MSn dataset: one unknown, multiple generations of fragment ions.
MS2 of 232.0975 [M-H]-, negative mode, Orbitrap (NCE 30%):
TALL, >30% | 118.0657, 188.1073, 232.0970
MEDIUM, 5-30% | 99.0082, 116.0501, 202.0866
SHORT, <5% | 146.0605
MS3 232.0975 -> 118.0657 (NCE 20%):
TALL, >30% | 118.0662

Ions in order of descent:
C13H14NO3- -(C5H6O3)-> C8H8N-
Candidate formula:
C13H15NO3
In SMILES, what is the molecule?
Cc1ccc(CN2CC(C(=O)O)CC2=O)cc1
